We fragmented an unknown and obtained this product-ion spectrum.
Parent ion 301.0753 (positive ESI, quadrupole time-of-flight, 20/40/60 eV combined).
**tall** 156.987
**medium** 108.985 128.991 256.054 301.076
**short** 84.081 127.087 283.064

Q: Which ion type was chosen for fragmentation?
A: [M+H]+
Q: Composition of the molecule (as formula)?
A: C13H14ClFN2O3
Q: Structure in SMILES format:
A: NC(=O)C1(O)CCCN(C(=O)c2ccc(F)cc2Cl)C1
